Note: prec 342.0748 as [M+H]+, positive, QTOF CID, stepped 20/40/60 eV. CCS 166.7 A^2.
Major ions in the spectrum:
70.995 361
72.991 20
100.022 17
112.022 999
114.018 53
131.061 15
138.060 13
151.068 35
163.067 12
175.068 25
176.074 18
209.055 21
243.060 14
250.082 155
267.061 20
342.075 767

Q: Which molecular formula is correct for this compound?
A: C14H16FN3O2S2
Q: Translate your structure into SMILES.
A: Cc1nc(CNc2ccc(F)c(N3CCCS3(=O)=O)c2)cs1
Q: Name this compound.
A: 2-(2-fluoro-5-{[(2-methyl-1,3-thiazol-4-yl)methyl]amino}phenyl)-1lambda6,2-thiazolidine-1,1-dione
